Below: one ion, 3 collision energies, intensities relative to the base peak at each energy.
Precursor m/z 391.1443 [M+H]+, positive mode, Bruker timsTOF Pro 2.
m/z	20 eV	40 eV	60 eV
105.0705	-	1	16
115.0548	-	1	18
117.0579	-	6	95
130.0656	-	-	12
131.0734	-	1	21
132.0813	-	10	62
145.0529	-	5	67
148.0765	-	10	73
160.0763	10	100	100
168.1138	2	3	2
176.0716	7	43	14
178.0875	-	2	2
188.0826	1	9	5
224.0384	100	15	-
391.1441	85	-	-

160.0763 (C10H10NO+) becomes the base peak at high energy, while 224.0384 (C10H10NO3S+) holds that role at low energy.
{"formula": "C18H22N4O4S", "smiles": "CC1(C)C(=O)Nc2ccc(S(=O)(=O)Nc3nnc(CC4CCCC4)o3)cc21"}
